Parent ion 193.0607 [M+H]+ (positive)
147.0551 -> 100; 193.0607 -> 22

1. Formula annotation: C9H8N2O3
2. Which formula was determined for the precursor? C9H9N2O3+
3. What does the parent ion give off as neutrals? CH2O2 (formic acid (or H2O + CO)) to 147.0551
4. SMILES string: O=C(O)Cn1[nH]c2ccccc2c1=O
5. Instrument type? Orbitrap ID-X
6. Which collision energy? NCE 20%
